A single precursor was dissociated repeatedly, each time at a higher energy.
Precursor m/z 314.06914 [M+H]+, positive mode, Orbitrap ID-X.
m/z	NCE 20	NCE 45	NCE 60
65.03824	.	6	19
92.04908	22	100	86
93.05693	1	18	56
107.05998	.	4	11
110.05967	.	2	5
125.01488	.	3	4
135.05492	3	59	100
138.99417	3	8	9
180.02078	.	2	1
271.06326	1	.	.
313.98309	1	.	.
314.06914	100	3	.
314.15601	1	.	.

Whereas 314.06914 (C16H13ClN3O2+) is the most intense fragment under gentle conditions, 135.05492 (C7H7N2O+) prevails under harsh ones.
- Fragment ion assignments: 135.05492 C7H7N2O+, 107.05998 C6H7N2+, 93.05693 C6H7N+, 92.04908 C6H6N+
- Formula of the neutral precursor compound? C16H12ClN3O2
- Structure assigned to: 5-(2-chlorophenyl)-N-(pyridin-3-ylmethyl)-1,2-oxazole-3-carboxamide
- Suggested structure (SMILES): O=C(NCc1cccnc1)c1cc(-c2ccccc2Cl)on1
